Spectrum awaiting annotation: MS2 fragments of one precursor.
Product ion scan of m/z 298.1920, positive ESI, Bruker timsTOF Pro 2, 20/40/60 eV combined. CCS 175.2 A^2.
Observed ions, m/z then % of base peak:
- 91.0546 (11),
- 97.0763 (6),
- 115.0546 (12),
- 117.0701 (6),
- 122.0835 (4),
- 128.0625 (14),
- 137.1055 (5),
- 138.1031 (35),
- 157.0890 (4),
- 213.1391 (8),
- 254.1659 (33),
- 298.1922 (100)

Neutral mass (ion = [M+H]+): 298.1920 - 1.0073 = 297.1847 Da.
With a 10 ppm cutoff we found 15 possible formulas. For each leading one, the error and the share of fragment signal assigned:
C15H24FN3O2 -1.8 ppm, 76%
C18H23N3O +2.1 ppm, 94%
C11H20FN9 +7.2 ppm, 96%
Coverage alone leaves C18H23N3O and C11H20FN9 tied. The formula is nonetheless C18H23N3O (+2.1 ppm, RDBE 9).
Sub-formulas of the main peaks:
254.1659 C16H20N3+, loss of C2H4O
157.0890 C11H11N+, loss of C7H13N2O
138.1031 C7H12N3+, loss of C11H12O
128.0625 C10H8+, loss of C8H16N3O
122.0835 C7H10N2+, loss of C11H14NO
117.0701 C9H9+, loss of C9H15N3O
115.0546 C9H7+, loss of C9H17N3O
91.0546 C7H7+, loss of C11H17N3O
Which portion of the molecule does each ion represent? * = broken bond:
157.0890 *NCC1(c2ccccc2)CC(*)C1
138.1031 *Nc1nc(C)nc(C)c1C
128.0625 *C1CC(*)(c2ccccc2)C1
122.0835 *c1nc(C)nc(C)c1C
Solution: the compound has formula C18H23N3O and SMILES c1(C)nc(C)c(C)c(NCC2(c3ccccc3)CC(O)C2)n1.
Record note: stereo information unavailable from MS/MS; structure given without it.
